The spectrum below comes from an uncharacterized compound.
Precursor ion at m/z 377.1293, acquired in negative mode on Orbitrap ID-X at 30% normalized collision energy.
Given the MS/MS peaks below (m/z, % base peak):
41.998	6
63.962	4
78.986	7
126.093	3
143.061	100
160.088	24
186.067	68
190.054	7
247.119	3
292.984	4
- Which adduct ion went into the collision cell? [M-H]-
- Elemental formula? C17H22N4O4S
- SMILES: CC(NC(=O)N1CCOC2(CCS(=O)(=O)C2)C1)c1nc2ccccc2[nH]1
